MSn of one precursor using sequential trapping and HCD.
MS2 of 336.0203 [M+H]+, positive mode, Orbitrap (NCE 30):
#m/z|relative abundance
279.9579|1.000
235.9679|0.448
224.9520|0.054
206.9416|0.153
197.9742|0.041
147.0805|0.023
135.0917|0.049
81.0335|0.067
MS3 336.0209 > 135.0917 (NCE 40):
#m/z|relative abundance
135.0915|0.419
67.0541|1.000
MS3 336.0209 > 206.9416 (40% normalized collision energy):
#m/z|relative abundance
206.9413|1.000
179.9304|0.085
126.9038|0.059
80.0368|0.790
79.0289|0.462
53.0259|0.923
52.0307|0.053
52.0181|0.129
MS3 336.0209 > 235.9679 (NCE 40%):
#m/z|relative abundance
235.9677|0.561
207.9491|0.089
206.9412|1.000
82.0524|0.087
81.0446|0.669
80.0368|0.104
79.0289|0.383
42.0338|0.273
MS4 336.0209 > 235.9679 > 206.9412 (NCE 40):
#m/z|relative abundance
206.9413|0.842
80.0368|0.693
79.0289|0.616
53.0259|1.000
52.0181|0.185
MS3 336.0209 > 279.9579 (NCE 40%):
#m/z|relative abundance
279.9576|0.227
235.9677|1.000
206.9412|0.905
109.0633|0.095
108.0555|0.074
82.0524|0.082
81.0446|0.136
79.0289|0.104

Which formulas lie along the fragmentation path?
C10H15IN3O2+ -(C6H11NO2)-> C4H4IN2+
C10H15IN3O2+ -(C5H8O2)-> C5H7IN3+ -(CH3N)-> C4H4IN2+
C10H15IN3O2+ -(C4H8)-> C6H7IN3O2+
1. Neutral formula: C10H14IN3O2
2. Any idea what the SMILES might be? CC(C)(C)OC(=O)N1Cc2[nH]nc(I)c2C1
